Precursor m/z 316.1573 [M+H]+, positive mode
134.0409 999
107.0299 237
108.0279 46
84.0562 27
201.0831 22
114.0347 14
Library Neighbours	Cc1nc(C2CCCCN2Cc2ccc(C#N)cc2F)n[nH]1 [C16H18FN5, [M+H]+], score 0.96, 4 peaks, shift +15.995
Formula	C16H18FN5O
Precursor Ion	C16H19FN5O+
Fragments	134.0409 C8H5FN+; 107.0299 C7H4F+
Rdbe	10
Groups	methoxy, tertiary amine, nitrile, benzene ring, pyrrolidine, aryl fluoride
Smiles	c1(CN2CC(OC)CC2c2nc(C)n[nH]2)ccc(C#N)c(F)c1
Instrument	Bruker timsTOF Pro 2
Collision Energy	60 eV
Ccs	175.3
